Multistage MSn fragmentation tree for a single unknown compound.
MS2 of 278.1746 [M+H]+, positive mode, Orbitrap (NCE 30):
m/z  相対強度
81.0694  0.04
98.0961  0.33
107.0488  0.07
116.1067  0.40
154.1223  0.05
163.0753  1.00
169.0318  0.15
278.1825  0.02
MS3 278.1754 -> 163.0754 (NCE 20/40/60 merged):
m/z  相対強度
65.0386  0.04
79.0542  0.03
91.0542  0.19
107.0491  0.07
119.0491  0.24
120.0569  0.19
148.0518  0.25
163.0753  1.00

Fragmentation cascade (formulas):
C16H24NO3+ -(C6H13NO)-> C10H11O2+
1. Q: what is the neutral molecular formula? C16H23NO3
2. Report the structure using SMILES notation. CC(C)c1ccc(C(=O)NC2CCCCC2O)c(O)c1
